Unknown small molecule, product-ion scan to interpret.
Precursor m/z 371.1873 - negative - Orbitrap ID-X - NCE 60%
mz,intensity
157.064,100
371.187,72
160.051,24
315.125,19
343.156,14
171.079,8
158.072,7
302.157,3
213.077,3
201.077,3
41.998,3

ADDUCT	[M-H]-
FORMULA	C23H24N4O
SMILES	c1(-c2n[nH]c(C)n2)ccc(C(=O)N2C3CCC2CC(c2ccccc2)C3)cc1
